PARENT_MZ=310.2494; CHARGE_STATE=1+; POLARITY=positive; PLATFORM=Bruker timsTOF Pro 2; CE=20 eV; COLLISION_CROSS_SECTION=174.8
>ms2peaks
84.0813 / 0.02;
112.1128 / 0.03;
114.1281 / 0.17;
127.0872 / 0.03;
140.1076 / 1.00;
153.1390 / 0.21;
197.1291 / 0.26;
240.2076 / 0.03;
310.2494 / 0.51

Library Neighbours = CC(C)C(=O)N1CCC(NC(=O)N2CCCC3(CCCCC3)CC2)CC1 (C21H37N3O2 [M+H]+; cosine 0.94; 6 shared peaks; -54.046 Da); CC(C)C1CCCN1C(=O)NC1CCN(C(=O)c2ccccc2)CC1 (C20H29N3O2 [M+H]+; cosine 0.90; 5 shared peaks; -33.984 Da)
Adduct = [M+H]+
Candidate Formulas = C10H31N9S (-0.6 ppm), C17H31N3O2 (+1.6 ppm), C14H32FN3O3 (-2.1 ppm), C10H28FN9O (+6.6 ppm), C15H30F3N3 (+9.5 ppm); 6 CHNOPSFCl formulas within 10 ppm
Formula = C17H31N3O2
Diagnostic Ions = 84.0813 = tetrahydropyridinium (piperidine type)
Smiles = CC(C)C(=O)N1CCC(NC(=O)N2CCCCCCC2)CC1
